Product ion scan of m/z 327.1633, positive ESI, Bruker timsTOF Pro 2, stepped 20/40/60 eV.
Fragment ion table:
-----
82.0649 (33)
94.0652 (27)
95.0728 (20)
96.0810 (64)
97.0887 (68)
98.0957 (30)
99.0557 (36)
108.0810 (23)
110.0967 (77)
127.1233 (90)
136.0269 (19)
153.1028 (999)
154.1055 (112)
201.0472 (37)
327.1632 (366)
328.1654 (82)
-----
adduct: [M+H]+
neutral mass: 326.1554
precursor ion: C15H21F2N4O2+
formula: C15H20F2N4O2
smiles: CN1CCC2CN(C(=O)Nc3cccnc3OCC(F)F)CC21
name: rac-(3aR,6aR)-N-[2-(2,2-difluoroethoxy)pyridin-3-yl]-1-methyl-octahydropyrrolo[2,3-c]pyrrole-5-carboxamide
